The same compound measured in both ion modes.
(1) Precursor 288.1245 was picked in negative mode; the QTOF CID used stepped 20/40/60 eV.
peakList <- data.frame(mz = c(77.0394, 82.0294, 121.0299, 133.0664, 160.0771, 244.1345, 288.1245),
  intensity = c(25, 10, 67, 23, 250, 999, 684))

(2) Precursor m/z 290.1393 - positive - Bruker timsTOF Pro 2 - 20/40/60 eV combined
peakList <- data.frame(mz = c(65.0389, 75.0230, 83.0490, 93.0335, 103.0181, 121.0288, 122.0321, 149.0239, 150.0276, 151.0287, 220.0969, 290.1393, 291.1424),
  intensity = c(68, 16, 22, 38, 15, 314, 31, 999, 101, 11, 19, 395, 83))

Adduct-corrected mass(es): 289.1318 from 288.1245 as [M-H]-; 289.1320 from 290.1393 as [M+H]+.
Q: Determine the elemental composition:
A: C16H19NO4
Q: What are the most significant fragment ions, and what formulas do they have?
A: from the [M+H]+ precursor, 149.0239 C8H5O3+; 121.0288 C7H5O2+; 93.0335 C6H5O+; 65.0389 C5H5+
Q: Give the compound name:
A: 3-{cyclopropyl[(oxolan-3-yl)methyl]carbamoyl}benzoic acid
Q: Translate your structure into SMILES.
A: C(=O)(O)c1cccc(C(=O)N(CC2CCOC2)C2CC2)c1
